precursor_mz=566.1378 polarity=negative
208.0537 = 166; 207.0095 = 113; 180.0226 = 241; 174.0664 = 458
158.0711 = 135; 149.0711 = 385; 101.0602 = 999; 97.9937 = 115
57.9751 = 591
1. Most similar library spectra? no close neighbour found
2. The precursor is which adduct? [M-H]-
3. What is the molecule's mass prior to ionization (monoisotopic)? 567.1458
4. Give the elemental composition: C23H29N5O8S2
5. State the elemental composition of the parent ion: C23H28N5O8S2-
6. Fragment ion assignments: 101.0602 C5H9O2-; 97.9937 C3H2N2S-; 57.9751 CNS-
7. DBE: 12
8. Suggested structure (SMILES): CCC=C(C(=O)NC1C(=O)N2C(C(=O)OCOC(=O)C(C)(C)C)=C(COC(N)=O)CSC12)c1csc(N)n1
9. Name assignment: Cefcapene pivoxil
10. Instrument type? Orbitrap ID-X
11. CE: 60% (normalized)
